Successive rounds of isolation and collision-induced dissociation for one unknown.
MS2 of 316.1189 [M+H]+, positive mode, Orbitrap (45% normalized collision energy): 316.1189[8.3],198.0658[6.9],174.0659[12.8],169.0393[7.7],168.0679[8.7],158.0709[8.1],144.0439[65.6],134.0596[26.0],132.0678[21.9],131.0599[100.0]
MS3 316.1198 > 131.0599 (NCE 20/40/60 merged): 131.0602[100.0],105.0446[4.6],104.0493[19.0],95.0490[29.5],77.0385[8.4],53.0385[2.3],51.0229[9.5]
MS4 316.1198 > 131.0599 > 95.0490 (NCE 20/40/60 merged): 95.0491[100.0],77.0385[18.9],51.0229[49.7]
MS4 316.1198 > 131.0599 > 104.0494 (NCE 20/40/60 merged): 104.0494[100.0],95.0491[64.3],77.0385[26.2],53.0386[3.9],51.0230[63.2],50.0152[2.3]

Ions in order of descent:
C18H14N5O+ -(C10H7N3O)-> C8H7N2+ -(CHN)-> C7H6N+
{"formula": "C18H13N5O", "smiles": "c12[nH]ccc1cccc2-c1nc(Cn2cnc3ccccc32)no1"}
